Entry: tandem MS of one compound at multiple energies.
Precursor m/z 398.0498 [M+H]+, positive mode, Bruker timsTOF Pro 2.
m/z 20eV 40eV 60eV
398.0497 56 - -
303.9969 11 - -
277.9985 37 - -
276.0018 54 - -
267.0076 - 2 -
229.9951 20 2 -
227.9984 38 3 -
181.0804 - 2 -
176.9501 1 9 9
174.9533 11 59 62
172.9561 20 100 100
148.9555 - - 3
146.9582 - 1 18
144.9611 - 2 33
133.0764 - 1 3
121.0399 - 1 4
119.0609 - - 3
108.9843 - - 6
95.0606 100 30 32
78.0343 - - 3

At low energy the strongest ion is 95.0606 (C5H7N2+), but at high energy 172.9561 (C7H3Cl2O+) outgrows it.
fragments: 303.9969 C12H12Cl2NO2S+; 276.0018 C11H12Cl2NOS+; 227.9984 C10H8Cl2NO+; 172.9561 C7H3Cl2O+; 144.9611 C6H3Cl2+; 95.0606 C5H7N2+
formula: C17H17Cl2N3O2S
smiles: C(CSC)C(NC(=O)c1ccc(Cl)cc1Cl)C(=O)Nc1cccnc1
name: 2-[(2,4-dichlorophenyl)formamido]-4-(methylsulfanyl)-N-(pyridin-3-yl)butanamide
